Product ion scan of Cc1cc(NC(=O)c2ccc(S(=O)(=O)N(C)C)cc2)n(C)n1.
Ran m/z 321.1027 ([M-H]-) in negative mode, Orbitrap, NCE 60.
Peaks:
213.0897 100 C12H11N3O-
108.0118 26 C2H6NO2S-
139.9929 20
138.0664 15 C6H8N3O-
141.0008 12 C6H5O2S-
80.0261 11
63.9618 10 O2S-
41.9980 6 CNO-
135.0080 6
64.9697 5 HO2S-
217.0846 5
108.0209 4
